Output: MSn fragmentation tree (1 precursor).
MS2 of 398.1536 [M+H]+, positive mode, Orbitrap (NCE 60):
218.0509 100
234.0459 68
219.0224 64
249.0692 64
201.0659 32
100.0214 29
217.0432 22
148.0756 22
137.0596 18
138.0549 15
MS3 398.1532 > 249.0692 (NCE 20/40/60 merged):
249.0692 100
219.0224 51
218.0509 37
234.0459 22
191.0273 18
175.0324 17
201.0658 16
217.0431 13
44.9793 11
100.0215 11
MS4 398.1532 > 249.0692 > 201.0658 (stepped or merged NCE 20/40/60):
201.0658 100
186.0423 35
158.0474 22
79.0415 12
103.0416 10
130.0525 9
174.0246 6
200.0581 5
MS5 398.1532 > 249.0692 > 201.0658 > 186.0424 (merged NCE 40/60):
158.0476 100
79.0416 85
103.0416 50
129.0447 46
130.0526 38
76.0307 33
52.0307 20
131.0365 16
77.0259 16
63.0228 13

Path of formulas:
C21H24N3O3S+ -(C9H11NO)-> C12H13N2O2S+ -(CH4S)-> C11H9N2O2+ -(CH3)-> C10H6N2O2+
1. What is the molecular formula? C21H23N3O3S
2. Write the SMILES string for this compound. COc1ccc(OC)c(Nc2nc(CC(=O)Nc3cccc(C)c3C)cs2)c1
